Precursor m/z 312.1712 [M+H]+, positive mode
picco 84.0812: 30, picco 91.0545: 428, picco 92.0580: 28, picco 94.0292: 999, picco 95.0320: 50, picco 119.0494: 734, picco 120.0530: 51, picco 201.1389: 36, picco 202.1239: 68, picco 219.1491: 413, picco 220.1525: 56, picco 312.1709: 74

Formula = C18H21N3O2
Fragments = 219.1491 C13H19N2O+; 202.1239 C13H16NO+; 201.1389 C13H17N2+; 119.0494 C8H7O+; 94.0292 C5H4NO+; 91.0545 C7H7+
Rdbe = 10
Smiles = Cc1ccc(C(=O)N2CCC(NC(=O)c3cc[nH]c3)CC2)cc1
Instrument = Bruker timsTOF Pro 2
Collision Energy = 20/40/60 eV combined
Ccs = 177.9
